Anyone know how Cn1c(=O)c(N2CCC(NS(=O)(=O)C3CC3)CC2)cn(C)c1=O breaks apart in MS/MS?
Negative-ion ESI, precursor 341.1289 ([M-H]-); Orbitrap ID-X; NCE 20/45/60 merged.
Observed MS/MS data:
strong (>30%): 341.129 [C14H21N4O4S-]
medium (5-30%): 63.962 [O2S-] 94.030 120.012 [C3H6NO2S-] 125.072 146.028 [C5H8NO2S-] 180.114 [C9H14N3O-] 237.136 [C11H17N4O2-]
